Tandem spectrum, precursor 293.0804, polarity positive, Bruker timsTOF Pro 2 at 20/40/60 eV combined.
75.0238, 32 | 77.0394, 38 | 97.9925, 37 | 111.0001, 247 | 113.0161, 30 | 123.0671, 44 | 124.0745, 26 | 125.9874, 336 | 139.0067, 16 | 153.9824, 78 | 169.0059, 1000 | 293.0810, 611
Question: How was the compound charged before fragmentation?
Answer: [M+H]+
Question: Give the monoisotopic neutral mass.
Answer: 292.0727
Question: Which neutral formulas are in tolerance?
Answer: C13H13ClN4O2 (+1.4 ppm), C12H13N4O3P (+2.0 ppm), C11H14F6S (+3.7 ppm), C11H9F5N4 (-5.5 ppm), C7H15ClF2N4O4 (-6.4 ppm); 58 CHNOPSFCl formulas within 10 ppm
Question: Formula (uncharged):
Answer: C13H13ClN4O2
Question: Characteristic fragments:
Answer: 77.0394 = phenyl
Question: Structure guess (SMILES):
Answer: COc1ccc(Cl)cc1C(=O)N1CCn2cnnc2C1
